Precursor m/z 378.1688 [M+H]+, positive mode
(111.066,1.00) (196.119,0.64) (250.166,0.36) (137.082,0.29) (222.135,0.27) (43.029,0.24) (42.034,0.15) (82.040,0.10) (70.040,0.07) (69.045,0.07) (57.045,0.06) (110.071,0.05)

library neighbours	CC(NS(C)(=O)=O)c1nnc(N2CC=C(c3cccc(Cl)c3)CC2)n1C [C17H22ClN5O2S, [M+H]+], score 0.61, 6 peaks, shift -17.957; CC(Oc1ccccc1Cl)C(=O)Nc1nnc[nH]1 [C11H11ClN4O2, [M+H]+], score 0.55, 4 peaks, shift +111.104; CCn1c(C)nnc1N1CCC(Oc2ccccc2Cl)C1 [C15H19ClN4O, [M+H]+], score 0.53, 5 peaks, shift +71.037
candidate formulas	C18H24ClN5O2 (-0.9 ppm), C16H28FN3O2S2 (+2.2 ppm), C17H28ClNO6 (+2.7 ppm), C16H28NO7P (+3.1 ppm), C15H25ClFN5O3 (-3.9 ppm); 42 CHNOPSFCl formulas within 5 ppm
formula	C18H24ClN5O2
fragments	250.166 C12H20N5O+, 222.135 C10H16N5O+, 196.119 C8H14N5O+, 137.082 C6H9N4+, 111.066 C4H7N4+
smiles	CC(C)NC(=O)c1nnc(N2CCC(Oc3ccccc3Cl)CC2)n1C
instrument	Orbitrap ID-X, MSn scans merged into one pseudo-MS2
collision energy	NCE 20/40/45/60 merged
